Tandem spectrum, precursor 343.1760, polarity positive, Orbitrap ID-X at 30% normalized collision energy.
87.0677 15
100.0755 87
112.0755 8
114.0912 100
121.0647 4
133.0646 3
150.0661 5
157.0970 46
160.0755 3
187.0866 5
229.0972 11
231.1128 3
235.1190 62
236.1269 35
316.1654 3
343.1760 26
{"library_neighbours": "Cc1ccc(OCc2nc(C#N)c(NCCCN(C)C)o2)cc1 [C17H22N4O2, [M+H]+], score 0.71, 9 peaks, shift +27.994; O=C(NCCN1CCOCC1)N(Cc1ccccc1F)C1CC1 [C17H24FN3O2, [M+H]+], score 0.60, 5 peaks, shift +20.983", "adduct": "[M+H]+", "formula": "C18H22N4O3", "fragments": "235.1190 C11H15N4O2+, 229.0972 C13H13N2O2+, 187.0866 C11H11N2O+, 150.0661 C7H8N3O+, 114.0912 C6H12NO+, 112.0755 C6H10NO+, 100.0755 C5H10NO+, 87.0677 C4H9NO+", "smiles": "Cc1ccccc1OCc1nc(C#N)c(NCCN2CCOCC2)o1"}
